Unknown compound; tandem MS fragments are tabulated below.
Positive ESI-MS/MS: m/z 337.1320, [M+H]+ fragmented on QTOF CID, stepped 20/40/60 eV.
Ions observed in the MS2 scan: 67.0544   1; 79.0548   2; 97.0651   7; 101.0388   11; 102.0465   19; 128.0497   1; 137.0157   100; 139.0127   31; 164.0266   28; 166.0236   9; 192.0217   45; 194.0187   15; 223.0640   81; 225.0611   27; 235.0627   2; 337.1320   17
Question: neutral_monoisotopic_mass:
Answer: 336.1241
Question: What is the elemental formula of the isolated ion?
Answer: C17H22ClN2O3+
Question: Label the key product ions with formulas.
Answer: 223.0640 C11H12ClN2O+, 192.0217 C10H7ClNO+, 164.0266 C9H7ClN+, 97.0651 C6H9O+
Question: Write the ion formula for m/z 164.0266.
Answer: C9H7ClN+
Question: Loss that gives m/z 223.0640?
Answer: C6H10O2
Question: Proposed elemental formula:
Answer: C17H21ClN2O3
Question: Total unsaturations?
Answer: 8
Question: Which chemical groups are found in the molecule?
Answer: alcohol, tertiary amine, benzene ring, aryl chloride
Question: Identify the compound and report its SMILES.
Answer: CN(Cc1coc(-c2cccc(Cl)c2)n1)C1(CO)CCOCC1
